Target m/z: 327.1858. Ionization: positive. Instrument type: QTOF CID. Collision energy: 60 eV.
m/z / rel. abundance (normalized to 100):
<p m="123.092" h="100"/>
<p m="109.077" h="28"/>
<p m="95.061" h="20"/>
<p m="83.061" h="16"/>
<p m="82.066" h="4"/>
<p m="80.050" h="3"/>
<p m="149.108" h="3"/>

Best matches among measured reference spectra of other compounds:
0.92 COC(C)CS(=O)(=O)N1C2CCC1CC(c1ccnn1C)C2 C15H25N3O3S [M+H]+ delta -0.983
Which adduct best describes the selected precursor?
[M+H]+
Molecular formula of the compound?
C15H26N4O2S
Report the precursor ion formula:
C15H27N4O2S+
Which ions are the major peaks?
123.092 C7H11N2+, 109.077 C6H9N2+, 95.061 C5H7N2+, 83.061 C4H7N2+, 82.066 C5H8N+
Which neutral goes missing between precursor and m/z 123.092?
C8H16N2O2S
Determine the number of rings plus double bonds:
5
What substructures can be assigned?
sulfonamide, piperidine, pyrrolidine, pyrazole
Inferred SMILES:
CCN(CC)S(=O)(=O)N1C2CCC1CC(c1ccnn1C)C2
